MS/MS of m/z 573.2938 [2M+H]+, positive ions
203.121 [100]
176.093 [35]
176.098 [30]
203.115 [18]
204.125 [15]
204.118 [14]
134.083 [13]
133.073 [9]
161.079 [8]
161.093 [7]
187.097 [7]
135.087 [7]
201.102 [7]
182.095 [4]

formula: C15H18N4O2
precursor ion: C30H37N8O4+
rdbe: 9
smiles: CC(=O)N1CCc2cc(NC(C)c3nc(C)no3)ccc21
instrument: Bruker timsTOF Pro 2
collision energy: 60 eV
ccs: 238.4
